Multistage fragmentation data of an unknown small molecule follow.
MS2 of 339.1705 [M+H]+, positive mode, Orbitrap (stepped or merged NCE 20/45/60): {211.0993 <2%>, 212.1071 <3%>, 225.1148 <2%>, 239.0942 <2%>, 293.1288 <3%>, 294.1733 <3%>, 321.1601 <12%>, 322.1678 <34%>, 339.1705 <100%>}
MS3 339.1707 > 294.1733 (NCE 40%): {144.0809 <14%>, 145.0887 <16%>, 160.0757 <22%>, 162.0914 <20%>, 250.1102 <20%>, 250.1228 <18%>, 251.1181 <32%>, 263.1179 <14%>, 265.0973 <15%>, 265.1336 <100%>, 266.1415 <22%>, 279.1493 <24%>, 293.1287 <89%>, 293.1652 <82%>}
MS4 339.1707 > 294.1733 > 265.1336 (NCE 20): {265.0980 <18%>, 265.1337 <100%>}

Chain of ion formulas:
C20H23N2O3+ -(CHO2)-> C19H22N2O+ -(C2H5)-> C17H17N2O+
{"formula": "C20H22N2O3", "smiles": "COc1ccc2c(c1)N1C(=O)CC34C=CC[N+]5([O-])CCC2C(CC3)C145"}
